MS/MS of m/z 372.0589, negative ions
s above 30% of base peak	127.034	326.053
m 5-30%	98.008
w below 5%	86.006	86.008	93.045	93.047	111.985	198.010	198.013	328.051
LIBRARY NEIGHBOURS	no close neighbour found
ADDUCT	[M+HCOO]-
CANDIDATE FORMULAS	C14H15ClFN3OS (-0.4 ppm), C12H17ClF2NO3P (+1.3 ppm), C18H9N5S (+8.7 ppm), C17H11ClFN3O (+9.9 ppm); 79 CHNOPSFCl formulas within 10 ppm
FORMULA	C14H15ClFN3OS
PRECURSOR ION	C15H16ClFN3O3S-
FRAGMENTS	326.053 C14H14ClFN3OS-, 127.034 C5H7N2S-
SMILES	Cc1ncc(CNC(=O)NC(C)c2ccc(F)cc2Cl)s1
NAME	1-[1-(2-chloro-4-fluorophenyl)ethyl]-3-[(2-methyl-1,3-thiazol-5-yl)methyl]urea
INSTRUMENT	Bruker timsTOF Pro 2
COLLISION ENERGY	20/40/60 eV combined
CCS	184.8
